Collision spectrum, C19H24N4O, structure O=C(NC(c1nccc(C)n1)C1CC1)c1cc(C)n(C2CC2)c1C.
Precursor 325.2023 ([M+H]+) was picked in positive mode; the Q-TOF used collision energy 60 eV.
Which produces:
strong (>30%): 77.0388 91.0549 120.0452 121.0528 162.0917
medium (5-30%): 92.0502 93.0577 93.0703 94.0652 118.0657 119.0738 134.0975
